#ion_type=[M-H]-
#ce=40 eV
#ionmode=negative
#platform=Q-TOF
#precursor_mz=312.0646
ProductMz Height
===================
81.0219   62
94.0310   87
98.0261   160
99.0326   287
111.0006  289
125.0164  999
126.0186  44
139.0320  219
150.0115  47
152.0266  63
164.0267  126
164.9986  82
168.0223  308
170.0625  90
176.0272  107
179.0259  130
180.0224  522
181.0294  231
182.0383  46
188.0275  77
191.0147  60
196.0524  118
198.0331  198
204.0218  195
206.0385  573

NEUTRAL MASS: 313.0717
PRECURSOR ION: C14H15ClNO5-
FRAGMENTS: 206.0385 C11H9ClNO-; 180.0224 C9H7ClNO-; 168.0223 C8H7ClNO-; 125.0164 C7H6Cl-; 111.0006 C6H4Cl-
FORMULA: C14H16ClNO5
GROUPS: carboxylic acid, amide, benzene ring, aryl chloride
NAME: 2-{N-[(4-chlorophenyl)methyl]-1-(1,4-dioxan-2-yl)formamido}acetic acid
SMILES: O=C(O)CN(Cc1ccc(Cl)cc1)C(=O)C1COCCO1
